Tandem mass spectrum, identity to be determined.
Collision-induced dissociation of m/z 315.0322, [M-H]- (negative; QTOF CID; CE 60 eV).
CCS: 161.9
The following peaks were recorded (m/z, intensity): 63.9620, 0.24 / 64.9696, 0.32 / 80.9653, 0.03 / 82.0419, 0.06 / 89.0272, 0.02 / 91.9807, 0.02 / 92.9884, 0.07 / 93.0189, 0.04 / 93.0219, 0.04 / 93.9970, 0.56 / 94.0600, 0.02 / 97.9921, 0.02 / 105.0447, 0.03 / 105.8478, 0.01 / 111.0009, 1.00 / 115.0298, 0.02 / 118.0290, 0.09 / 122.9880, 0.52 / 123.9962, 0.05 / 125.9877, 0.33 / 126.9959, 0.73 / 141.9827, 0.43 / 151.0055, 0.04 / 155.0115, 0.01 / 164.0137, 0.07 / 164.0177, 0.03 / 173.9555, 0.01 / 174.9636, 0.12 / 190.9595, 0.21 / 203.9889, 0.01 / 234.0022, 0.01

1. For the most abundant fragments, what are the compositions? 126.9959 C6H4ClO-; 111.0009 C6H4Cl-; 93.9970 CH4NO2S-; 64.9696 HO2S-; 63.9620 O2S-
2. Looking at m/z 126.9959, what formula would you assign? C6H4ClO-
3. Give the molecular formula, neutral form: C11H13ClN4O3S
4. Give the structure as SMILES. c1nnc(CN(C)S(=O)(=O)c2cc(Cl)ccc2OC)[nH]1
